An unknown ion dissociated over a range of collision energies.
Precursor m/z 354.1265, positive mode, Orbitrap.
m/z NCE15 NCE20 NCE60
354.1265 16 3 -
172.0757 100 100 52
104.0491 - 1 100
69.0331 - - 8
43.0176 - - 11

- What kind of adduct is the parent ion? [M+H]+
- Interpreted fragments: 172.0757 C11H10NO+
- Anyone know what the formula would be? C19H19N3O2S
- SMILES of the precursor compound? Cc1oc(-c2ccccc2)nc1CSc1nc(=O)c2c([nH]1)CCCC2
